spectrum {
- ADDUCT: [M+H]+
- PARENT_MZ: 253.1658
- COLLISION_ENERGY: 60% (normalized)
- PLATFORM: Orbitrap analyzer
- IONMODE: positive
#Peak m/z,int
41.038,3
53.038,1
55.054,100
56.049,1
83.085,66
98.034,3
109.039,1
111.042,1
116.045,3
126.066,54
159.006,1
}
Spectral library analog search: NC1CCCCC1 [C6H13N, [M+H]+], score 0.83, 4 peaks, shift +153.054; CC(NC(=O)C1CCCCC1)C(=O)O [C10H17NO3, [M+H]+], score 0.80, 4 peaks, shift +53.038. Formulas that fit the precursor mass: C12H20N4O2 (-0.4 ppm), C7H21ClN8 (+3.0 ppm), C11H24O6 (+4.9 ppm), C9H21FN4O3 (-4.9 ppm). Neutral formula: C12H20N4O2. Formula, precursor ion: C12H21N4O2+. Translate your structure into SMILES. O=C(NCCCc1n[nH]c(=O)[nH]1)C1CCCCC1. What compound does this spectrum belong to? N-[3-(5-oxo-2,5-dihydro-1H-1,2,4-triazol-3-yl)propyl]cyclohexanecarboxamide.
